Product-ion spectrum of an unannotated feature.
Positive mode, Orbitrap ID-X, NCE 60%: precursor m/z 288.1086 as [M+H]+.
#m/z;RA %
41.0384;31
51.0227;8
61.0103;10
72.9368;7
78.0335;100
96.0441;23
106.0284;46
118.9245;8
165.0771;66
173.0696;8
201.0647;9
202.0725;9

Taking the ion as [M+H]+, the neutral mass is 288.1086 - 1.0073 = 287.1013 Da.
Accurate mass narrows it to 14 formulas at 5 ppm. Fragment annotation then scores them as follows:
C13H21NO2S2 -0.2 ppm, 67%
C11H15F2N5S -1.0 ppm, 49%
C8H14ClN9O +1.2 ppm, 90%
C13H13N5O3 -1.8 ppm, 92%
C12H17NO7 +2.9 ppm, 64%
With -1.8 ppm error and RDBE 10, C13H13N5O3 fits the fragments better than the alternatives.
Working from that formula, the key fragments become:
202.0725 C9H8N5O+, loss of C4H6O2
173.0696 C8H7N5+, loss of C5H7O3
165.0771 C7H9N4O+, loss of C6H5NO2
106.0284 C6H4NO+, loss of C7H10N4O2
96.0441 C5H6NO+, loss of C8H8N4O2
78.0335 C5H4N+, loss of C8H10N4O3
41.0384 C3H5+, loss of C10H9N5O3
Bond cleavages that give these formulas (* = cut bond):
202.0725 *c1ccc(C(=O)Nc2nnc(C)n2*)cn1
165.0771 *C(=O)Nc1nnc(C)n1C1CC1
78.0335 *c1ccc(*)nc1
Output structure Cc1nnc(NC(=O)c2ccc(C(=O)O)nc2)n1C1CC1, formula C13H13N5O3.
